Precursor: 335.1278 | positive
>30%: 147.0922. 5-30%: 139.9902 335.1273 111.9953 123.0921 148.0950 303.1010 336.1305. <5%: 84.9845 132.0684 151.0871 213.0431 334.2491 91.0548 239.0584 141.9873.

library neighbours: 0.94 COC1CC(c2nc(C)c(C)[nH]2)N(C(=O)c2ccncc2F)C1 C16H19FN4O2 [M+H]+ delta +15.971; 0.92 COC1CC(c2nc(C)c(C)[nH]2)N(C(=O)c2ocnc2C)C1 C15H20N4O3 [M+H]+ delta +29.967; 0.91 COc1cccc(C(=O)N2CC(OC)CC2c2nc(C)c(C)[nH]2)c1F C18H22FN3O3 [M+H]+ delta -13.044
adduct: [M+H]+
formula: C16H19ClN4O2
smiles: COC1CC(c2nc(C)c(C)[nH]2)N(C(=O)c2ccncc2Cl)C1
instrument: Bruker timsTOF Pro 2
collision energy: stepped 20/40/60 eV
